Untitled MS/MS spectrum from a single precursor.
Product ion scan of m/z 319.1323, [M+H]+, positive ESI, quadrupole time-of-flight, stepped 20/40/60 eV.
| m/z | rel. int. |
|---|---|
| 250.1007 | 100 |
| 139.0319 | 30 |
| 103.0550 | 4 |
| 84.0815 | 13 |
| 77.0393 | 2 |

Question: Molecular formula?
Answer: C16H19ClN4O
Question: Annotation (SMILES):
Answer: Cc1cccc(CC(=O)N2CCCC2Cn2ccnn2)c1Cl
